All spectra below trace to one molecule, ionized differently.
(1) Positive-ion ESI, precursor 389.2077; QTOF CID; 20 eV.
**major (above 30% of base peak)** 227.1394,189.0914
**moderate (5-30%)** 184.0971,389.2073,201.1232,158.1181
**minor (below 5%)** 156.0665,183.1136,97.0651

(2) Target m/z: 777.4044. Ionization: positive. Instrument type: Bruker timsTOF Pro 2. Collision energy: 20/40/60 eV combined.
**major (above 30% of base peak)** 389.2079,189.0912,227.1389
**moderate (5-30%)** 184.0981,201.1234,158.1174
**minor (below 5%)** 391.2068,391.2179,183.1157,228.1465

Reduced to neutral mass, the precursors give 388.2004 from 389.2077 as [M+H]+; 388.1986 from 777.4044 as [2M+H]+.
formula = C21H28N2O5
fragments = from the [M+H]+ precursor, 227.1394 C11H19N2O3+, 201.1232 C9H17N2O3+, 189.0914 C12H13O2+, 184.0971 C9H14NO3+, 158.1181 C8H16NO2+
smiles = CCOc1cccc2cc(C(C)NC(=O)N3CCOC4(CCOCC4)C3)oc12
